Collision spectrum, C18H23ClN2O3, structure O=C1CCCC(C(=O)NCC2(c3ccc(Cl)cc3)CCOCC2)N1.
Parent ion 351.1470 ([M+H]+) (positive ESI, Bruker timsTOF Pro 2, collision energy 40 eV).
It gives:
70.0648 6 C4H8N+
98.0602 100 C5H8NO+
125.0152 31 C7H6Cl+
156.0930 6 C12H12+
163.0321 23 C10H8Cl+
191.0618 8 C12H12Cl+
